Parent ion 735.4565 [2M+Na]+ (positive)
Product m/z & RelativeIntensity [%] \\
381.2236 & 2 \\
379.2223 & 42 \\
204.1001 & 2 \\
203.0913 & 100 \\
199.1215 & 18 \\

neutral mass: 356.2325
formula: C19H28N6O
fragments: 379.2223 C19H28N6NaO+; 203.0913 C8H12N4NaO+; 199.1215 C11H16N2Na+
smiles: CN(C)CCn1ccc(NC(=O)N2CCCC(Nc3ccccc3)C2)n1
name: N-{1-[2-(dimethylamino)ethyl]-1H-pyrazol-3-yl}-3-(phenylamino)piperidine-1-carboxamide
instrument: Bruker timsTOF Pro 2
collision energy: 60 eV
ccs: 263.2
